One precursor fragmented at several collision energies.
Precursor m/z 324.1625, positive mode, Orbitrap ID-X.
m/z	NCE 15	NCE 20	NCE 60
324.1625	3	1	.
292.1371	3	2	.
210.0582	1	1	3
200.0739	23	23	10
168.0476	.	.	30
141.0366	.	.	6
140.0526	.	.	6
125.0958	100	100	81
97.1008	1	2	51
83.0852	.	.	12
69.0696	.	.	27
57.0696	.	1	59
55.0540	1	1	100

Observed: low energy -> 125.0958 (C8H13O+) base peak; high energy -> 55.0540 (C4H7+) base peak.
adduct	[M+H]+
fragments	200.0739 C9H14NO2S+; 168.0476 C8H10NOS+; 125.0958 C8H13O+; 97.1008 C7H13+; 83.0852 C6H11+; 69.0696 C5H9+; 57.0696 C4H9+; 55.0540 C4H7+
formula	C17H25NO3S
smiles	CCc1c(C)sc(NC(=O)C2C(C)(C)C2(C)C)c1C(=O)OC
